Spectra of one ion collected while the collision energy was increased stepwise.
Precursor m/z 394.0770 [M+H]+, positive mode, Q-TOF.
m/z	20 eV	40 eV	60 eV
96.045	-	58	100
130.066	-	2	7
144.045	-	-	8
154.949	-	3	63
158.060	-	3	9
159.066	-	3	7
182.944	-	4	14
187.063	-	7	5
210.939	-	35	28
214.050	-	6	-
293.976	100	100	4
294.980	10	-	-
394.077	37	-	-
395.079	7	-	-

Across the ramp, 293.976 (C12H9BrNO3+) is the base peak at the low end and 96.045 (C5H6NO+) at the high end.
- What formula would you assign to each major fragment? 293.976 C12H9BrNO3+, 210.939 C8H4BrO2+, 182.944 C7H4BrO+, 154.949 C6H4Br+, 96.045 C5H6NO+
- Deduce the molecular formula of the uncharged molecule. C17H20BrN3O3
- 2D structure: C1CN(C(=O)c2ccc(OCc3cc(C)on3)c(Br)c2)CCC1N
